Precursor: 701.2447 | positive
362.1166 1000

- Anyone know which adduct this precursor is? [2M+Na]+
- Which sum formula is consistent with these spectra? C20H18FNO3
- Instrument: Bruker timsTOF Pro 2
- Energy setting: stepped 20/40/60 eV
- Collision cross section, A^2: 262.5
